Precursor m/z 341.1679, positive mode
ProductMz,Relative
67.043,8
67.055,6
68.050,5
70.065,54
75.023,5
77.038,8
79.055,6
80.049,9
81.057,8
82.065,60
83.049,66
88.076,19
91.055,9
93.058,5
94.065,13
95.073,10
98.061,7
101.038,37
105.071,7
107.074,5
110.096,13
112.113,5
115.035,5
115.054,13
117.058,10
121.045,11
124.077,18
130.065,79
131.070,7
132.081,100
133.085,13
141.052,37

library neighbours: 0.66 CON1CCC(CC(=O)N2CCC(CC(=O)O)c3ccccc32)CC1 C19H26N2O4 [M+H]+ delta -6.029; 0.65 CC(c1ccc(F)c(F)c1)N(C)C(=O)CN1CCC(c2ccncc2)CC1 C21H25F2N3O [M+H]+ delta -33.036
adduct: [M+H]+
formula: C17H22F2N2O3
name: N-[2-(3,4-difluorophenyl)ethyl]-7-methyl-2,6-dioxa-9-azaspiro[4.5]decane-9-carboxamide
smiles: CC1CN(C(=O)NCCc2ccc(F)c(F)c2)CC2(CCOC2)O1
instrument: Bruker timsTOF Pro 2
collision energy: 60 eV
ccs: 175.0
